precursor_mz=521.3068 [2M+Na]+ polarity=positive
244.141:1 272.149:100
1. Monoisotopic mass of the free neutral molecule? 249.1590
2. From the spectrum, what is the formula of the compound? C12H19N5O
3. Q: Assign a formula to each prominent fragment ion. 272.149 C12H19N5NaO+
4. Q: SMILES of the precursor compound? CC1(C)CC(C(=O)N2CCCC2c2nnn[nH]2)C1
5. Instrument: Bruker timsTOF Pro 2
6. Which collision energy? 20 eV
7. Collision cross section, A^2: 230.0
